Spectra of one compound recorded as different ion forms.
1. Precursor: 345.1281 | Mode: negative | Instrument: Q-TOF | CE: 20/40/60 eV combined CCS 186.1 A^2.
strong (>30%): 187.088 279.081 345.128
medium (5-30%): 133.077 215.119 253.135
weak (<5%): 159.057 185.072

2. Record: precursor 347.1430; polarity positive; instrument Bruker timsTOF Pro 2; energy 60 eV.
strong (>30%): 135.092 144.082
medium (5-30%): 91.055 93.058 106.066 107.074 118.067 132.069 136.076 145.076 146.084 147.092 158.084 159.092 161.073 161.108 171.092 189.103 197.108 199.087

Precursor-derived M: 346.1354 from 345.1281 as [M-H]-; 346.1357 from 347.1430 as [M+H]+.
Q: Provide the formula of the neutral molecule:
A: C18H22N2O3S
Q: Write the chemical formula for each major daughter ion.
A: from the [M+H]+ precursor, 189.103 C11H13N2O+, 159.092 C10H11N2+, 146.084 C9H10N2+, 144.082 C10H10N+, 135.092 C8H11N2+
Q: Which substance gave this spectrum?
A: N-[3-(1,1-dioxo-1lambda6,2-thiazolidin-2-yl)-4-methylphenyl]bicyclo[2.2.1]hept-5-ene-2-carboxamide
Q: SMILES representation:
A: Cc1ccc(NC(=O)C2CC3C=CC2C3)cc1N1CCCS1(=O)=O
